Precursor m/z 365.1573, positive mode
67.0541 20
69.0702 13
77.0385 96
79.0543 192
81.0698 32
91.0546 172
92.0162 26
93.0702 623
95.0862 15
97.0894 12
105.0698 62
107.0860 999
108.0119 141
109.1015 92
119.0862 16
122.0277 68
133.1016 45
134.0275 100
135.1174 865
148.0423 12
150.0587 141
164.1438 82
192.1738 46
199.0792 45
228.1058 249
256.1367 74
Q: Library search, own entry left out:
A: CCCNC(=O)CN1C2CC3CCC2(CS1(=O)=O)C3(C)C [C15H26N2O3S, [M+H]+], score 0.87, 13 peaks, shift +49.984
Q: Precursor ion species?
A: [M+H]+
Q: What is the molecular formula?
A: C15H28N2O4S2
Q: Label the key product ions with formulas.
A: 228.1058 C11H18NO2S+, 135.1174 C10H15+, 107.0860 C8H11+, 93.0702 C7H9+, 79.0543 C6H7+
Q: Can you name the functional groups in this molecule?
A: sulfonamide
Q: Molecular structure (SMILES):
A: CN(C)S(=O)(=O)CCCN1C2CC3CCC2(CS1(=O)=O)C3(C)C
Q: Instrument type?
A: Bruker timsTOF Pro 2
Q: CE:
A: 40 eV
Q: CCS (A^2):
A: 175.4
